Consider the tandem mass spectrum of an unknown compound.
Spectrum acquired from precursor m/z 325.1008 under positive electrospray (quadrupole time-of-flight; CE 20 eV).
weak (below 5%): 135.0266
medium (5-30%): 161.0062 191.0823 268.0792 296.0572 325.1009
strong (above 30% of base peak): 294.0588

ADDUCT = [M+H]+
FORMULA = C18H16N2O2S
SMILES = CNC(=O)c1ccc(C)c(NC(=O)c2csc3ccccc23)c1
